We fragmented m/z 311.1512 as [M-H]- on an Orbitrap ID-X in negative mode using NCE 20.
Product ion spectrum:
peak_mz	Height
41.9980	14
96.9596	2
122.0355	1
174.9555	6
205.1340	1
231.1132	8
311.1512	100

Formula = C17H20N4O2
Smiles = Cc1ccc(C(=O)NCCCNC(=O)c2cnccn2)cc1C
